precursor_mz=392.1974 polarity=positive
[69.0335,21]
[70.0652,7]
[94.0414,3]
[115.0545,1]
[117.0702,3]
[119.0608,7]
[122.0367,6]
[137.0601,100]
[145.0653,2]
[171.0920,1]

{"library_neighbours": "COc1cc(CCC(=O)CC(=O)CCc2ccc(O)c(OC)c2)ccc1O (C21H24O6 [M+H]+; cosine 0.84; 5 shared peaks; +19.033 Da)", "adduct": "[M+H]+", "formula": "C23H25N3O3", "name": "4-{[2-(1H-1,3-benzodiazol-2-yl)pyrrolidin-1-yl]methyl}-2-methoxyphenyl cyclopropanecarboxylate", "smiles": "COc1cc(CN2CCCC2c2nc3ccccc3[nH]2)ccc1OC(=O)C1CC1", "instrument": "Bruker timsTOF Pro 2", "collision_energy": "60 eV", "ccs": "187.7"}
